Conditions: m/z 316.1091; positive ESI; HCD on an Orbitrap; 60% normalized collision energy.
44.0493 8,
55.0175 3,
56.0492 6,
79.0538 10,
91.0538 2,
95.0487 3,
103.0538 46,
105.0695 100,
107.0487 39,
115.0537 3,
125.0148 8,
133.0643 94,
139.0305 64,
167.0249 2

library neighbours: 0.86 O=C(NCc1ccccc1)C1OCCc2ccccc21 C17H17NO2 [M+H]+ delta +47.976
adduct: [M+H]+
candidate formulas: C17H18NO3P (-1.9 ppm), C18H18ClNO2 (-2.5 ppm), C11H14F5N3O2 (+3.8 ppm); 25 CHNOPSFCl formulas within 5 ppm
formula: C18H18ClNO2
groups: amide, benzene ring, aryl chloride
smiles: c1cccc2c1C(CNC(=O)CCc1cccc(Cl)c1)CO2
